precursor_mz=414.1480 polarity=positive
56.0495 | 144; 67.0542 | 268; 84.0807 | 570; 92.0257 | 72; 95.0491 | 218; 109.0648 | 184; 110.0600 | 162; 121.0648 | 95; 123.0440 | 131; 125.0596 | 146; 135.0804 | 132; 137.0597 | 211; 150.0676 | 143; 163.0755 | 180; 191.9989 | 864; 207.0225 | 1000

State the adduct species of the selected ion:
[M+H]+
Which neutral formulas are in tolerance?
C21H23N3O4S (-0.5 ppm), C16H24ClN7O2S (+1.6 ppm), C18H30ClF2NOS2 (-4.4 ppm); 86 CHNOPSFCl formulas within 5 ppm
Which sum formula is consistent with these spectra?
C21H23N3O4S
Fragment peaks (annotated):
207.0225 C9H7N2O2S+, 191.9989 C8H4N2O2S+, 84.0807 C5H10N+
Any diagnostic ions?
84.0807 = tetrahydropyridinium (piperidine type)
Functional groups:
methoxy; urea; benzene ring; piperidine; thiazole
Tentative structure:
COc1ccc(OC2CCN(C(=O)Nc3nc4c(OC)cccc4s3)CC2)cc1
Instrument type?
Orbitrap ID-X
Which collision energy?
60% (normalized)
